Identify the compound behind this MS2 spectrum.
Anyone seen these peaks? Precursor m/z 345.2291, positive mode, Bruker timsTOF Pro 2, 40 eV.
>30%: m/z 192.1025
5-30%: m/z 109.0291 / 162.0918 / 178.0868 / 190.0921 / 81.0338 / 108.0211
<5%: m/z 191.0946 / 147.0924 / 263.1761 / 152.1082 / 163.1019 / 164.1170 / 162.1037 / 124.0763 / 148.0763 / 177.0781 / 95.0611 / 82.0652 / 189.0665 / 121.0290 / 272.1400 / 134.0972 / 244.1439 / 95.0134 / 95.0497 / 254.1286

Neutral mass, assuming [M+H]+: 345.2291 - 1.0073 = 344.2218 Da.
Filtering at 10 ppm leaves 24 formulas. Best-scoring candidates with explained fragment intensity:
C19H28N4O2 +1.7 ppm, 94%
C14H29ClN8 +4.2 ppm, 91%
C12H25FN10O +6.2 ppm, 93%
Since C19H28N4O2 explains more fragment intensity than any rival, it was chosen (+1.7 ppm, RDBE 8).
Which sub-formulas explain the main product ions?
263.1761 C15H23N2O2+, loss of C4H6N2
192.1025 C11H14NO2+, loss of C8H15N3
178.0868 C10H12NO2+, loss of C9H17N3
162.0918 C10H12NO+, loss of C9H17N3O
147.0924 C9H11N2+, loss of C10H18N2O2
109.0291 C6H5O2+, loss of C13H24N4
81.0338 C5H5O+, loss of C14H24N4O
Top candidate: diethyl[(5-{2-[(4-methyl-1H-pyrazol-1-yl)methyl]pyrrolidine-1-carbonyl}furan-2-yl)methyl]amine, C19H28N4O2, SMILES CCN(CC)Cc1ccc(C(=O)N2CCCC2Cn2cc(C)cn2)o1
